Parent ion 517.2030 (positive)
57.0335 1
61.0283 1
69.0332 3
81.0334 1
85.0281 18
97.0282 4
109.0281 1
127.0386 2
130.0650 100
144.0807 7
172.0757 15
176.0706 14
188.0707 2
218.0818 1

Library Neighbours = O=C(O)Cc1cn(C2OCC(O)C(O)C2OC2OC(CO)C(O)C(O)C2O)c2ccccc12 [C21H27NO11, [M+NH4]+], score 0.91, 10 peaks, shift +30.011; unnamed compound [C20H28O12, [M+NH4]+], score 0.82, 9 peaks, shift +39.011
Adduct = [M+NH4]+
Candidate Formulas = C22H29NO12 (+0.4 ppm), C20H30F4N3O3PS (+2.0 ppm), C22H23F2N9OS (-4.5 ppm); 177 CHNOPSFCl formulas within 5 ppm
Formula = C22H29NO12
Fragments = 172.0757 C11H10NO+; 130.0650 C9H8N+; 85.0281 C4H5O2+
Diagnostic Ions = 130.0650 = indolylmethyl (quinolinium)
Class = Nucleosides, nucleotides, and analogues > Nucleoside and nucleotide analogues > 1-pyranosylindoles
Smiles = O=C(O)Cc1cn(C2OC(CO)C(O)C(O)C2OC2OC(CO)C(O)C(O)C2O)c2ccccc12
Instrument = Orbitrap ID-X
Collision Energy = NCE 60
